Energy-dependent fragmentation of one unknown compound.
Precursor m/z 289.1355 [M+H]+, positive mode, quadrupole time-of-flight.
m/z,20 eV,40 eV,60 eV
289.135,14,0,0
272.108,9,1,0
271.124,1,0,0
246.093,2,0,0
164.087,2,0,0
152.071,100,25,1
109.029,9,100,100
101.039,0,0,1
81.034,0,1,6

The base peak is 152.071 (C8H10NO2+) when the collision energy is low and 109.029 (C6H5O2+) when it is high.
{"formula": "C16H17FN2O2", "smiles": "Cc1ccoc1C(=O)N1CCNC(c2cccc(F)c2)C1", "name": "3-(3-fluorophenyl)-1-(3-methylfuran-2-carbonyl)piperazine"}
